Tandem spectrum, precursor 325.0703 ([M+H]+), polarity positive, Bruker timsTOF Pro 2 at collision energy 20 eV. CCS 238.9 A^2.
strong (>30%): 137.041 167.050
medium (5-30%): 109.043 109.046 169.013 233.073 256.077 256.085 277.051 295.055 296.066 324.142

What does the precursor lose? CH2O (formaldehyde) to 295.055
Predicted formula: C16H14F2O3S
Which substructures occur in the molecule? benzene ring, aryl fluoride
Enter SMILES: O=S(Cc1ccccc1F)Cc1cc(F)cc2c1OCOC2
